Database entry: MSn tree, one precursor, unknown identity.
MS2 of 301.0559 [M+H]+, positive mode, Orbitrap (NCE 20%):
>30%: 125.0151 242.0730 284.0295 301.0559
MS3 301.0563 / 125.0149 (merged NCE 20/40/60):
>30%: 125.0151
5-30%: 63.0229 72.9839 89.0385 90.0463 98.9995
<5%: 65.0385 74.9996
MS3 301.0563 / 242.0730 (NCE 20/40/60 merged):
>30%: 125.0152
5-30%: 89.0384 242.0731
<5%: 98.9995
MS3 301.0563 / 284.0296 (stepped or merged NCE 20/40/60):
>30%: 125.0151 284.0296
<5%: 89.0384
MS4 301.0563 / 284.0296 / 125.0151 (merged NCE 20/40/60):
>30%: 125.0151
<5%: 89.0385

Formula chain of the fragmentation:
C16H14ClN2S+, minus C9H8N2S gives C7H6Cl+
C16H14ClN2S+, minus CHNS gives C15H13ClN+
C16H14ClN2S+, minus H3N gives C16H11ClNS+, minus C9H5NS gives C7H6Cl+
Q: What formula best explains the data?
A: C16H13ClN2S
Q: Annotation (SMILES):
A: c1cc(Cn2cc(C(N)=S)c3ccccc32)ccc1Cl
